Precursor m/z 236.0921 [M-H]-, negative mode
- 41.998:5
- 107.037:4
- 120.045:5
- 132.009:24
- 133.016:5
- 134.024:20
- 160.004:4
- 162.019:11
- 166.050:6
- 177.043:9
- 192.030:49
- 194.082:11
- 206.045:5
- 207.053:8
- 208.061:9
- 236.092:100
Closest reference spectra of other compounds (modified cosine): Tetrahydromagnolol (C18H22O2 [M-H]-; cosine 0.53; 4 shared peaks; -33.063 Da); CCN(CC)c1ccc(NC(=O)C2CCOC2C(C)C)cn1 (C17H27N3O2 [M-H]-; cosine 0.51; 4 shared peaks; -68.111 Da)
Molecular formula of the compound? C12H15NO4
What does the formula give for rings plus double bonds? 6
Structural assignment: CCOc1cc(NC(C)=O)ccc1C(=O)OC
Common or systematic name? Ethopabate
Instrument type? Orbitrap ID-X
Energy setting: merged NCE 20/30/60
